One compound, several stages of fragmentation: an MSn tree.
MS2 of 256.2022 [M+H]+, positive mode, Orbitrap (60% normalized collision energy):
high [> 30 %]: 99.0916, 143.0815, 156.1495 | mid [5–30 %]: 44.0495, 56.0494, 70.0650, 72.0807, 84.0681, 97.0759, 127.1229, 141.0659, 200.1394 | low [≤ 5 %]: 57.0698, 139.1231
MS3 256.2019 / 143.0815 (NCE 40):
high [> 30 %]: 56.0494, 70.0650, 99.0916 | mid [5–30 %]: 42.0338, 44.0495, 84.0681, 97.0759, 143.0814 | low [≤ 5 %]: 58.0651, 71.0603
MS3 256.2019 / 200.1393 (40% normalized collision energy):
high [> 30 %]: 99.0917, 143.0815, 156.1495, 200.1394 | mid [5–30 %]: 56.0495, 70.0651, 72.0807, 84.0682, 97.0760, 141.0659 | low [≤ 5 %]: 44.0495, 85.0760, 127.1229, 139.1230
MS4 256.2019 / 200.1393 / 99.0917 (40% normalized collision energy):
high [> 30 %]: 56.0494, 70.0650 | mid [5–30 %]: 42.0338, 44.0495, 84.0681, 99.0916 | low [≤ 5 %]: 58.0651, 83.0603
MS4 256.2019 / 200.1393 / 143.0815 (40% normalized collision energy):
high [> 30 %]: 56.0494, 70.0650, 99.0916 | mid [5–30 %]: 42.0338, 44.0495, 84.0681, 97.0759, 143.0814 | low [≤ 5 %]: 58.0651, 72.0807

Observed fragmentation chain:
C13H26N3O2+, minus C7H15N gives C6H11N2O2+
C13H26N3O2+, minus C4H8 gives C9H18N3O2+, minus C4H7NO2 gives C5H11N2+
C13H26N3O2+, minus C4H8 gives C9H18N3O2+, minus C3H7N gives C6H11N2O2+
{"formula": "C13H25N3O2", "smiles": "CC(C)(C)OC(=O)N1CCN(CC2CNC2)CC1"}
